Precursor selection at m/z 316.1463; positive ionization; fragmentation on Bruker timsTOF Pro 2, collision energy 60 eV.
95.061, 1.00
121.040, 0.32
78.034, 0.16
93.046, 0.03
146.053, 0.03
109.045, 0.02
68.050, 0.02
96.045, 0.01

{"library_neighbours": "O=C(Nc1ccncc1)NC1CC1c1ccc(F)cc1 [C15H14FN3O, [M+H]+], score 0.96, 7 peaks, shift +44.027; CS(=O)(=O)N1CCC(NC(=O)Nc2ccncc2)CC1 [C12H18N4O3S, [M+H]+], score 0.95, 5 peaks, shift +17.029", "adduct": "[M+H]+", "candidate_formulas": "C17H18FN3O2 (+2.3 ppm), C9H25N5O3S2 (-2.7 ppm), C12H19ClFN7 (+5.0 ppm), C14H19F6N (-10.0 ppm); 34 CHNOPSFCl formulas within 10 ppm", "formula": "C17H18FN3O2", "fragments": "78.034 C5H4N+", "diagnostic_ions": "109.045 = fluorobenzyl", "rdbe": "10", "smiles": "c1cc(F)ccc1C1OCCC1CNC(=O)Nc1ccncc1"}
